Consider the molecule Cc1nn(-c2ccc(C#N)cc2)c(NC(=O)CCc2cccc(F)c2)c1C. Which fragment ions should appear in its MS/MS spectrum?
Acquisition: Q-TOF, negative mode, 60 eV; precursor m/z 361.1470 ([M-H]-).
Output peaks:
90.035 : 43 | 101.041 : 45 | 102.036 : 76 | 115.030 : 92 | 116.038 : 93 | 116.052 : 26 | 117.046 : 999 | 118.030 : 508 | 127.030 : 130 | 136.052 : 109 [C6H6N3O-] | 141.046 : 55 | 142.042 : 108 | 155.062 : 23 | 166.041 : 29 | 168.056 : 69 | 180.056 : 65 [C11H6N3-] | 196.054 : 26 | 223.061 : 36 [C12H7N4O-] | 237.078 : 24 [C13H9N4O-]
CCS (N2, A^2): 190.6
